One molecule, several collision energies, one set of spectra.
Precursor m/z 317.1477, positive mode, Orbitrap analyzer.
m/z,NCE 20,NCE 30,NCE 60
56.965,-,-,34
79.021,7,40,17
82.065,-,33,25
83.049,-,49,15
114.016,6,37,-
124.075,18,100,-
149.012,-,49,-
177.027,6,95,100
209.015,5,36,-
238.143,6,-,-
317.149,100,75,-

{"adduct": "[M+Na]+", "fragments": "124.075 C7H10NO+, 83.049 C5H7O+, 82.065 C5H8N+", "formula": "C15H22N2O4", "smiles": "CCOCC(=O)N1CC(OC)CC1COc1cccnc1"}
